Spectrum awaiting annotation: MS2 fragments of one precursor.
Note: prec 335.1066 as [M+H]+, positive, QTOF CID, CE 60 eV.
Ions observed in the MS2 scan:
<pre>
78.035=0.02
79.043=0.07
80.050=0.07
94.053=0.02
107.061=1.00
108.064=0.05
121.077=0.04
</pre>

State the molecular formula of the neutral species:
C16H18N2O4S
Best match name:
ethyl 4-[ethyl(pyridin-4-yl)sulfamoyl]benzoate
Tentative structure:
CCOC(=O)c1ccc(S(=O)(=O)N(CC)c2ccncc2)cc1
